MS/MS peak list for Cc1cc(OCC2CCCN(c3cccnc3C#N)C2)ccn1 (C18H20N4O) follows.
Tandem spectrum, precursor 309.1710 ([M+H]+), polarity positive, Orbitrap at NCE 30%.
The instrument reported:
S >30%: 200.118, 146.071
M 5-30%: 173.107, 110.060, 309.172
W <5%: 183.092
